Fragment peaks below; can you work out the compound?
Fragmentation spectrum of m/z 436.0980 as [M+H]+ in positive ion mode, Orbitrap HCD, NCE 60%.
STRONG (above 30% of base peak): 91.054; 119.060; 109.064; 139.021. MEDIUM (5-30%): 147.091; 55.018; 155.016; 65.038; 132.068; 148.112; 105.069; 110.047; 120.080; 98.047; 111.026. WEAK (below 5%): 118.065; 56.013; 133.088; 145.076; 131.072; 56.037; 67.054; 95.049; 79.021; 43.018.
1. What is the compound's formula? C19H21N3O5S2
2. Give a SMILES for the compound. Cc1ccc(S(=O)(=O)Cc2noc(CCNS(=O)(=O)c3ccc(C)cc3)n2)cc1
3. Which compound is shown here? 4-METHYL-N-(2-{3-[(4-METHYLBENZENESULFONYL)METHYL]-1,2,4-OXADIAZOL-5-YL}ETHYL)BENZENE-1-SULFONAMIDE
